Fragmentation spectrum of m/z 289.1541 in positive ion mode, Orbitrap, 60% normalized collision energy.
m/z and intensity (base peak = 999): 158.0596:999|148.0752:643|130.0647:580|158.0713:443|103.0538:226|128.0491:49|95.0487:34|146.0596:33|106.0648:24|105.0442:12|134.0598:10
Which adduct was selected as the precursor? [M+H]+
neutral_monoisotopic_mass: 288.1474
Elemental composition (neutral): C16H20N2O3
Predicted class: Carboxylic acids and derivatives
Write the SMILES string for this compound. CCC(C)C(NC(=O)c1ccc2c(ccn2C)c1)C(=O)O
